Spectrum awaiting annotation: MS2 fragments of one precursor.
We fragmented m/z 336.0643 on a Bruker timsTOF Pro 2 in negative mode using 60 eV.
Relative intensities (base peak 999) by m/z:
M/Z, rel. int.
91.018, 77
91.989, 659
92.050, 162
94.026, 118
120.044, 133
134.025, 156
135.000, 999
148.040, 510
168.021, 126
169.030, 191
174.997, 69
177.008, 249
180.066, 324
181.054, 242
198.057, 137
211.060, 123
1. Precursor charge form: [M-H]-
2. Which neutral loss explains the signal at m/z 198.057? C4H7ClO3
3. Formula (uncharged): C16H16ClNO5
4. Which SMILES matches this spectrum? o1c(C(=O)N(CCOC)CC(=O)O)ccc1-c1ccccc1Cl
